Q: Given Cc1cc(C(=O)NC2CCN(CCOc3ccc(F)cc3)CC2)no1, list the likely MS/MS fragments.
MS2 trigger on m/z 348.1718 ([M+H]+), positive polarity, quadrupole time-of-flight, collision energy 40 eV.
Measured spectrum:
80.0500: 10
82.0653: 24
83.0730: 46
96.0811: 89
97.0782: 24
110.0238: 10
110.0967: 23
111.1046: 100
139.0559: 25
153.1028: 17
165.0663: 12
168.0824: 46
222.1296: 96
265.1350: 11
Collision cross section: 184.3
